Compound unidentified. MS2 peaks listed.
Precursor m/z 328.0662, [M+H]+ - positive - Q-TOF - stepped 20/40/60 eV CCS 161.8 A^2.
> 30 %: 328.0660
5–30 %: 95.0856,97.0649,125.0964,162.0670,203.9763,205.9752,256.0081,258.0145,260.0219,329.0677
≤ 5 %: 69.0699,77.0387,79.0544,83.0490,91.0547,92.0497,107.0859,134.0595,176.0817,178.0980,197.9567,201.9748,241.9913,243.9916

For [M+H]+ the neutral molecule weighs 328.0662 - 1.0073 = 327.0589.
Allowing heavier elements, C13H18BrN3O2 fits at +2.1 ppm (RDBE 6).
Here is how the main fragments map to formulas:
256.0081 C9H11BrN3O+, loss of C4H8O
203.9763 C5H7BrN3O+, loss of C8H12O
125.0964 C8H13O+, loss of C5H6BrN3O
97.0649 C6H9O+, loss of C7H10BrN3O
95.0856 C7H11+, loss of C6H8BrN3O2
Substructure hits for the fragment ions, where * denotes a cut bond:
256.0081 *C(Nc1cnn(C)c(=O)c1Br)C(*)(C)C
203.9763 *Nc1cnn(C)c(=O)c1Br
125.0964 *C1C2CCOC2C1(C)C
Annotated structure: 4-bromo-5-({7,7-dimethyl-2-oxabicyclo[3.2.0]heptan-6-yl}amino)-2-methyl-2,3-dihydropyridazin-3-one (C13H18BrN3O2), C12CCOC1C(C)(C)C2Nc1cnn(C)c(=O)c1Br
